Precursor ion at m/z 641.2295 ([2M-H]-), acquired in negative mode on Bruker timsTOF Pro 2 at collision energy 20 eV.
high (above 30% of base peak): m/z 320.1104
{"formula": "C17H17F2NO3", "fragments": "320.1104 C17H16F2NO3-"}
